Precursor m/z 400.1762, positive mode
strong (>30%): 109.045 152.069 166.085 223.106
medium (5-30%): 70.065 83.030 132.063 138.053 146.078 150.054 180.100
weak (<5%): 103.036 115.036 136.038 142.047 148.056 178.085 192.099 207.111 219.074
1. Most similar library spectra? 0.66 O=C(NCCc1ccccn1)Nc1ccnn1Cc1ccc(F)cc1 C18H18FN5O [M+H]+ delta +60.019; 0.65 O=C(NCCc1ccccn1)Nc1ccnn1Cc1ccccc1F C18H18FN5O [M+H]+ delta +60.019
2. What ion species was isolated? [M+H]+
3. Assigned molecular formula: C18H21F4N5O
4. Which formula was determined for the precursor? C18H22F4N5O+
5. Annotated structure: CCN1CCC(NC(=O)c2cn(Cc3cccc(F)c3)nn2)(C(F)(F)F)CC1
6. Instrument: Bruker timsTOF Pro 2
7. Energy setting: 60 eV
8. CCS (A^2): 198.4
